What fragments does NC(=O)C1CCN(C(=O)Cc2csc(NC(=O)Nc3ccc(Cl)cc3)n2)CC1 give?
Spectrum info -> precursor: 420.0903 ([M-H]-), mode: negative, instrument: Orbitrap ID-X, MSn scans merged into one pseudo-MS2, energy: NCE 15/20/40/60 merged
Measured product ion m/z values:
41.998 53 CNO-
57.975 999
65.998 60
71.991 110
97.994 100 C3H2N2S-
111.002 48 C4H3N2S-
127.088 87 C6H11N2O-
138.997 381 C5H3N2OS-
194.093 263
199.054 90
240.081 105 C10H14N3O2S-
267.092 898 C11H15N4O2S-
